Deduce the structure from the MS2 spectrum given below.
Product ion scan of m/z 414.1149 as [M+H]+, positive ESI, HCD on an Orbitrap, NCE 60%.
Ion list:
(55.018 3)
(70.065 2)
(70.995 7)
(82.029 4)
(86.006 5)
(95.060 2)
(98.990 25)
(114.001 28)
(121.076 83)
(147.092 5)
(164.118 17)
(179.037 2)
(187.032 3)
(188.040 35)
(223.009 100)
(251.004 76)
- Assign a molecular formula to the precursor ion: C20H21ClN5OS+
- Exercise: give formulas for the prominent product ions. 251.004 C11H8ClN2OS+, 223.009 C10H8ClN2S+, 188.040 C10H8N2S+, 164.118 C9H14N3+, 121.076 C7H9N2+
- Give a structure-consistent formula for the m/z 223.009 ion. C10H8ClN2S+
- What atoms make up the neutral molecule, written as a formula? C20H20ClN5OS
- Unsaturation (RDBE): 13
- Groups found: amide; aniline nitrogen; benzene ring; pyridine; piperazine; thiazole; aryl chloride
- Structure, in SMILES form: C1CN(c2ccccn2)CCN1C(=O)Cc1csc(Nc2cccc(Cl)c2)n1
